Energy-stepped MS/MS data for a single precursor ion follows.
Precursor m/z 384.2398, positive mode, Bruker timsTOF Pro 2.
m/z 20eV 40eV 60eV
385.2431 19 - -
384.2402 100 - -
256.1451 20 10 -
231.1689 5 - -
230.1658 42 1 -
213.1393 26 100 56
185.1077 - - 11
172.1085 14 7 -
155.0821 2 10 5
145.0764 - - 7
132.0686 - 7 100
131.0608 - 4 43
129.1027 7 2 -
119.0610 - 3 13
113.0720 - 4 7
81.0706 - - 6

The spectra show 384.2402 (C21H30N5O2+) as the strongest signal at low energy, with 132.0686 (C8H8N2+) taking its place at high energy.
Question: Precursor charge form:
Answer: [M+H]+
Question: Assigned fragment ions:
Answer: 256.1451 C15H18N3O+; 230.1658 C14H20N3+; 213.1393 C14H17N2+; 185.1077 C12H13N2+; 172.1085 C7H14N3O2+; 132.0686 C8H8N2+; 131.0608 C8H7N2+; 119.0610 C7H7N2+
Question: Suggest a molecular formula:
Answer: C21H29N5O2
Question: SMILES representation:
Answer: CC(=O)N1CC(CNC(=O)NC(c2nc3ccccc3[nH]2)C2CCCCC2)C1
